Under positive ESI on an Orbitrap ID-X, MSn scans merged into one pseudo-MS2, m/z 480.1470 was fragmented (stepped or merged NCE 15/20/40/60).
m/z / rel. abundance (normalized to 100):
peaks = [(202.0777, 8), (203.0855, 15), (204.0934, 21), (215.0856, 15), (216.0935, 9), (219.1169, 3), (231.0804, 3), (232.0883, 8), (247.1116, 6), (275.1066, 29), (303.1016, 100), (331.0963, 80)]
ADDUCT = [M+H]+
FORMULA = C26H25NO6S
FRAGMENTS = 331.0963 C21H15O4+, 303.1016 C20H15O3+, 275.1066 C19H15O2+, 247.1116 C18H15O+, 232.0883 C17H12O+
NAME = EiM07-29218
SMILES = CSCCC(NC(=O)Cc1c(C)c2cc3c(-c4ccc(C)cc4)coc3cc2oc1=O)C(=O)O
